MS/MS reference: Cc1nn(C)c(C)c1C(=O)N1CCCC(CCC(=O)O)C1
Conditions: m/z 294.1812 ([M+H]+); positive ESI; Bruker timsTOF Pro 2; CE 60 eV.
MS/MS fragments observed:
[77.039,0.067] | [79.055,0.131] | [81.070,0.067] | [93.070,0.041] | [95.086,0.081] | [96.081,0.100] | [109.076,0.043] | [137.072,1.000]
